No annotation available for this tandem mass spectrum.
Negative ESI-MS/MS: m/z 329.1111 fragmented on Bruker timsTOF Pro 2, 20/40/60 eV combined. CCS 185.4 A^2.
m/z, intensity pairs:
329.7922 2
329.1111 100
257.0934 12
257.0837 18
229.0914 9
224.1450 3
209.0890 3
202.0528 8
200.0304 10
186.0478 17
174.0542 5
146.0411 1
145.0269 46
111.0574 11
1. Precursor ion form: [M-H]-
2. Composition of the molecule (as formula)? C15H17F3N2O3
3. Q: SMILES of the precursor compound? c1cc(C(F)(F)F)ccc1C(=O)N1CCN(CCC(=O)O)CC1
